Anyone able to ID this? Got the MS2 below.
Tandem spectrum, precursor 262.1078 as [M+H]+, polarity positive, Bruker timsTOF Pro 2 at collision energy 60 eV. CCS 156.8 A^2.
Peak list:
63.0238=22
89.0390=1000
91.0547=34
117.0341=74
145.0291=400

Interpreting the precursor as [M+H]+ gives M = 262.1078 - 1.0073, i.e. 261.1005 Da.
17 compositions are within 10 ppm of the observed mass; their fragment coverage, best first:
C7H15N7O2S -1.0 ppm, 100%
C14H15NO4 +1.6 ppm, 100%
C7H12FN7O3 +7.5 ppm, 100%
Tied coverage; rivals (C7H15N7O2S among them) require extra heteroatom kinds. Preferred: C14H15NO4, +1.6 ppm, RDBE 8.
Key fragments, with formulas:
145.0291 C9H5O2+, loss of C5H11NO2
117.0341 C8H5O+, loss of C6H11NO3
91.0547 C7H7+, loss of C7H9NO4
89.0390 C7H5+, loss of C7H11NO4
Fragment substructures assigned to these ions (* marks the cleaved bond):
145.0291 *C(=O)c1coc2ccccc12
117.0341 *c1coc2ccccc12
Structure: CC(CCC(=O)O)NC(=O)c1coc2ccccc12 (C14H15NO4).
Stereochemistry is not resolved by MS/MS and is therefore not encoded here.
